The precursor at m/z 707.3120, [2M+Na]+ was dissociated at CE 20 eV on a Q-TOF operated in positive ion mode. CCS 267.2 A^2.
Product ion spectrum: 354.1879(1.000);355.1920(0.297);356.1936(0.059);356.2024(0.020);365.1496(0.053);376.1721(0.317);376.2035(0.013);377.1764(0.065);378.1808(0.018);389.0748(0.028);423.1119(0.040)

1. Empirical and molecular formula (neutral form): C17H19FN6O
2. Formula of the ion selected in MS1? C34H38F2N12NaO2+
